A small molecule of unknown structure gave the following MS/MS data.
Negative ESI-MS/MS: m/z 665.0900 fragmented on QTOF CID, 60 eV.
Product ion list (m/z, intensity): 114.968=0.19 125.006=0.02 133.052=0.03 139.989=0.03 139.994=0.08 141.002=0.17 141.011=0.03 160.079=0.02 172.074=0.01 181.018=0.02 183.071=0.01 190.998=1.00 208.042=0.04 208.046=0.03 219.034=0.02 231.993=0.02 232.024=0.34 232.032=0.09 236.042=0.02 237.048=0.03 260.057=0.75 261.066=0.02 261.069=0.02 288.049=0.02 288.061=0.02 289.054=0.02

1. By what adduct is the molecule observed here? [2M-H]-
2. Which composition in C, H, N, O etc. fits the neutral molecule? C13H13F2NO5S
3. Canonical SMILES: O=C(O)C1CCCN1C(=O)c1ccc(S(=O)(=O)C(F)F)cc1
